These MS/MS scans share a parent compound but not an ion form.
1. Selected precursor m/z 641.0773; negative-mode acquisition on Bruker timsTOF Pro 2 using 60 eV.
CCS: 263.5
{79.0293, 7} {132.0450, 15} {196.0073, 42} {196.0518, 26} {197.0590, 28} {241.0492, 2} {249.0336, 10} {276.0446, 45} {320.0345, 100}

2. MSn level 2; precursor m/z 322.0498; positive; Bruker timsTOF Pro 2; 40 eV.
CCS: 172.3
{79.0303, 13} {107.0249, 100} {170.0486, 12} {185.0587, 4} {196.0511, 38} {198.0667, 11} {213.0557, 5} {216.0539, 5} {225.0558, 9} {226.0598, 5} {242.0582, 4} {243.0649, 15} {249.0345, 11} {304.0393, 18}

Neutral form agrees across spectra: 321.0423 from 641.0773 as [2M-H]-; 321.0425 from 322.0498 as [M+H]+.
{"formula": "C13H11N3O5S", "fragments": "from the [M+H]+ precursor, 304.0393 C13H10N3O4S+, 243.0649 C12H9N3O3+, 196.0511 C11H6N3O+, 107.0249 C5H3N2O+, 79.0303 C4H3N2+", "smiles": "CS(=O)(=O)c1cc(NC(=O)c2cncnc2)cc(C(=O)O)c1"}
